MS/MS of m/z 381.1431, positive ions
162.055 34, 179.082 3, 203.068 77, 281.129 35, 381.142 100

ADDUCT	[M+H]+
NEUTRAL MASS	380.1348
FORMULA	C19H19F3N2O3
NAME	4-acetamido-N-({4-[(2,2,2-trifluoroethoxy)methyl]phenyl}methyl)benzamide
SMILES	CC(=O)Nc1ccc(C(=O)NCc2ccc(COCC(F)(F)F)cc2)cc1
INSTRUMENT	Bruker timsTOF Pro 2
COLLISION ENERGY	20 eV
CCS	199.3
